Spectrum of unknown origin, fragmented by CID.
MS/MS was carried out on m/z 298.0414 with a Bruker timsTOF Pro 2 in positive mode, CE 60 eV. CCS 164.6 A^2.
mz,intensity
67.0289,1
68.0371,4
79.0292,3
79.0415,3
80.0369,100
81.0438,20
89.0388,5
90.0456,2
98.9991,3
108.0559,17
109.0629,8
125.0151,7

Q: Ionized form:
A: [M+H]+
Q: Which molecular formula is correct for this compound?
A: C12H12ClN3O2S
Q: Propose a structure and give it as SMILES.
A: Cc1c(Cl)cccc1S(=O)(=O)N(C)c1cnccn1
